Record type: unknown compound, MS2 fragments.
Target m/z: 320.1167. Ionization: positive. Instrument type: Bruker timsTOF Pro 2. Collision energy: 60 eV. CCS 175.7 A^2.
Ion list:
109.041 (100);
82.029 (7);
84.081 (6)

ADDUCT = [M+H]+
FORMULA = C16H18ClN3O2
GROUPS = amide, benzene ring, piperidine, pyrazole, aryl chloride
SMILES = c1ccc(Cl)c(OC2CCN(C(=O)c3cn[nH]c3C)CC2)c1
NAME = 4-(2-chlorophenoxy)-1-(5-methyl-1H-pyrazole-4-carbonyl)piperidine
